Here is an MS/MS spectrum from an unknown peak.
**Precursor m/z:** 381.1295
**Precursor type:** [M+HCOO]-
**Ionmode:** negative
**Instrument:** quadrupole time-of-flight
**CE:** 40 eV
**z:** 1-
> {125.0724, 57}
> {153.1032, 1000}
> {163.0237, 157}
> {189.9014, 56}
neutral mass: 336.1319
precursor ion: C15H23F2N2O5S-
fragments: 163.0237 C6H8FO2S-, 153.1032 C8H13N2O-, 125.0724 C6H9N2O-
formula: C14H22F2N2O3S
rdbe: 4
groups: amide; sulfonamide; pyrrolidine
smiles: O=C(NC1CC1)C1CCCN1S(=O)(=O)CC1CCCC1(F)F
name: N-cyclopropyl-1-[(2,2-difluorocyclopentyl)methanesulfonyl]pyrrolidine-2-carboxamide
